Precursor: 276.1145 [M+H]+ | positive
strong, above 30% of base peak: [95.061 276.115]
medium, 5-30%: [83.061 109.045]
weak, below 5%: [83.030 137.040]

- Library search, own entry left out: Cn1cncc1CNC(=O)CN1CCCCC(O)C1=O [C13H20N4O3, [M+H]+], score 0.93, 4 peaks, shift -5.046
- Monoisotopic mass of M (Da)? 275.1070
- Candidate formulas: C14H14FN3O2 (+0.8 ppm), C7H14FN9S (-1.7 ppm), C17H13N3O (+4.9 ppm), C14H17N3OS (-7.3 ppm), C9H17N5O3S (+7.3 ppm); 24 CHNOPSFCl formulas within 10 ppm
- Top-ranked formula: C14H14FN3O2
- What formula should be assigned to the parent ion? C14H15FN3O2+
- Major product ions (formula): 137.040 C8H6FO+; 109.045 C7H6F+; 95.061 C5H7N2+; 83.061 C4H7N2+
- Fragment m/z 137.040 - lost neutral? C6H9N3O
- Please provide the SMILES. Cn1cc(CNC(=O)C2Cc3cc(F)ccc3O2)cn1
- Instrument: Bruker timsTOF Pro 2
- CE: 20/40/60 eV combined
- CCS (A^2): 166.2
